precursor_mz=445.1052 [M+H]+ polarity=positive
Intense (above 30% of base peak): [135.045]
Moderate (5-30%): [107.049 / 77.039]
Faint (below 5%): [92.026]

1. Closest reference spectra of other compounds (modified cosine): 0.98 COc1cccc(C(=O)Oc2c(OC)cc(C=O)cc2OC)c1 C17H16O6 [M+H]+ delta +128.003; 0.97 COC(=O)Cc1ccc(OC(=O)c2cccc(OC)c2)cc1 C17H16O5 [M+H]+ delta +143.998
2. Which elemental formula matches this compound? C19H19F3N2O5S
3. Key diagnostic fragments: 135.045 = methylenedioxybenzyl or methoxybenzoyl; 77.039 = phenyl
4. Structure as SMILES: COc1cccc(C(=O)N2CCN(S(=O)(=O)c3ccc(OC(F)(F)F)cc3)CC2)c1
5. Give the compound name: 1-(3-methoxybenzoyl)-4-[4-(trifluoromethoxy)benzenesulfonyl]piperazine
6. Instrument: Bruker timsTOF Pro 2
7. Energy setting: 40 eV
8. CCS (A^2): 202.3
